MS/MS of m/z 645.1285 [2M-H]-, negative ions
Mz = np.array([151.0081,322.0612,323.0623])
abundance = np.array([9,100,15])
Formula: C14H14ClN3O4
Precursor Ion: C28H27Cl2N6O8-
Instrument: Bruker timsTOF Pro 2
Collision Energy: stepped 20/40/60 eV
Ccs: 232.0
